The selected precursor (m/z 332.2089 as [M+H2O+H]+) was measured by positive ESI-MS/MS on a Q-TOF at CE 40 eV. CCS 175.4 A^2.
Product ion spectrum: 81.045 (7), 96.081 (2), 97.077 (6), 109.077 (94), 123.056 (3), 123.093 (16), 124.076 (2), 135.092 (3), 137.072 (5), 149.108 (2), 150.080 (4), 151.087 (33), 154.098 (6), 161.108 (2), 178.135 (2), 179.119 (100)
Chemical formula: C17H23N5O
Fragment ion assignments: 179.119 C10H15N2O+; 151.087 C8H11N2O+; 137.072 C7H9N2O+; 123.093 C7H11N2+; 123.056 C6H7N2O+; 109.077 C6H9N2+; 97.077 C5H9N2+; 81.045 C4H5N2+
Key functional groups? amide; tertiary amine; pyrrolidine; pyrazole
Translate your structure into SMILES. CN(C(=O)c1c[nH]cc1-c1cnn(C)c1)C1CCN(C2CC2)C1
